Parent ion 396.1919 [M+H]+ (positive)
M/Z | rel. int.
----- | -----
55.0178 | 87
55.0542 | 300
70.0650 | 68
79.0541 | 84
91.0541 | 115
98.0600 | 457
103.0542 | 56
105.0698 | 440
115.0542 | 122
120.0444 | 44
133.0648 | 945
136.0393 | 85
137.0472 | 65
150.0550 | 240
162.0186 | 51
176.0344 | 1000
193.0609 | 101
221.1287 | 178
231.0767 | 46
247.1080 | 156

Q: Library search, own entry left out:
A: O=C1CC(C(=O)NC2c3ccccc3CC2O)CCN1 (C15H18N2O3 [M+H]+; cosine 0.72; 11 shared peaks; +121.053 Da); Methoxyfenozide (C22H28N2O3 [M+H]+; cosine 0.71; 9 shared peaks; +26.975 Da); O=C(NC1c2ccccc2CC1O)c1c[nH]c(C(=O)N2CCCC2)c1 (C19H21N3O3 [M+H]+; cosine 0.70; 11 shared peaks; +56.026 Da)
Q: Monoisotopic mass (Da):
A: 395.1845
Q: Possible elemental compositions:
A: C12H29ClF3N7S (+0.1 ppm), C22H25N3O4 (+0.3 ppm), C14H29N5O6S (+1.9 ppm), C18H29F3NO3P (+2.3 ppm), C19H32ClF2NOS (-3.8 ppm); 44 CHNOPSFCl formulas within 5 ppm
Q: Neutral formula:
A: C22H25N3O4
Q: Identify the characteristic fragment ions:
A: 91.0541 = benzyl/tropylium
Q: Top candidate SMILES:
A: COc1ccc(C(=O)N2CCCC2)cc1NC(=O)NC1c2ccccc2CC1O
Q: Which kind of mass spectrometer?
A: Orbitrap ID-X
Q: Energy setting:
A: NCE 60%
